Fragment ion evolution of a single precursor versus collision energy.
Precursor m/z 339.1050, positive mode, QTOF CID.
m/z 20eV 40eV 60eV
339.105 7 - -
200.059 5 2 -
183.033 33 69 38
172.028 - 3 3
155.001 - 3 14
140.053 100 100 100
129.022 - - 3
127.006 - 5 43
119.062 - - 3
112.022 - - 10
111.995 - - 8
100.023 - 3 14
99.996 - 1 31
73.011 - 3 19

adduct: [M+H]+
formula: C15H19ClN4OS
name: 5-chloro-6-(ethylamino)-N-[2-(5-methyl-1,3-thiazol-2-yl)propan-2-yl]pyridine-3-carboxamide
smiles: C(C)(C)(NC(=O)c1cnc(NCC)c(Cl)c1)c1ncc(C)s1
